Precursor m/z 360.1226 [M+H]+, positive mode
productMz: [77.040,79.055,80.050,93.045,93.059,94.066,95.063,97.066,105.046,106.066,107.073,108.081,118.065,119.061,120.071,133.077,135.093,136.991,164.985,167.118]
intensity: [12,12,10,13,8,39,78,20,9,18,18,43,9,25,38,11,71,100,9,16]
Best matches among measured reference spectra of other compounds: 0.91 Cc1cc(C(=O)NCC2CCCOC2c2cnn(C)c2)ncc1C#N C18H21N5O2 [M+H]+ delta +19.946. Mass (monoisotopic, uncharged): 359.1149. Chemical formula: C17H18ClN5O2. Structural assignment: Cn1cc(C2OCCCC2CNC(=O)c2ncc(C#N)cc2Cl)cn1. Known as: 3-chloro-5-cyano-N-{[(2R,3S)-2-(1-methyl-1H-pyrazol-4-yl)oxan-3-yl]methyl}pyridine-2-carboxamide. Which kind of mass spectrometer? Bruker timsTOF Pro 2. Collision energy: 60 eV. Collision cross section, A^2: 191.5.
